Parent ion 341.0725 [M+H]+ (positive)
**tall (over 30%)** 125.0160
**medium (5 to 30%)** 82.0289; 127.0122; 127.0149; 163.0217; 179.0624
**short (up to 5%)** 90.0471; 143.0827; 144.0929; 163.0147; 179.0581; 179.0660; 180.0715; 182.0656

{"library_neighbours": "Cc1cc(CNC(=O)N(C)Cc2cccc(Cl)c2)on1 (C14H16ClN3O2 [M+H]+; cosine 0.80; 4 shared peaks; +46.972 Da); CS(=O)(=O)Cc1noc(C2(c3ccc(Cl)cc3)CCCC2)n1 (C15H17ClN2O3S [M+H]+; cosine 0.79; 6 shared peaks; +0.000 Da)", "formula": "C15H17ClN2O3S", "fragments": "179.0624 C11H12Cl+; 125.0160 C7H6Cl+; 82.0289 C4H4NO+", "diagnostic_ions": "125.0160 = chlorobenzyl", "smiles": "O=S(=O)(Cc1ccon1)NC(c1ccc(Cl)cc1)C1CCC1", "instrument": "Bruker timsTOF Pro 2", "collision_energy": "40 eV", "ccs": "172.3"}
